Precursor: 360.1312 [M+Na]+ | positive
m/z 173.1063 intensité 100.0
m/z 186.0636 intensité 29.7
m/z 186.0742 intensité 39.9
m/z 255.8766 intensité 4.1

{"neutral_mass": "337.1426", "candidate_formulas": "C19H19N3O3 (-2.0 ppm), C9H20ClF4N7 (+4.4 ppm), C9H22F3N5O3S (+7.2 ppm), C18H24ClNO3 (-7.4 ppm), C9H17F6N7 (-8.8 ppm); 50 CHNOPSFCl formulas within 10 ppm", "formula": "C19H19N3O3", "smiles": "Cc1ccc2c(c1)nc(CCNC(=O)c1ccc(C(=O)O)cc1)n2C", "instrument": "Bruker timsTOF Pro 2", "collision_energy": "40 eV", "ccs": "196.8"}
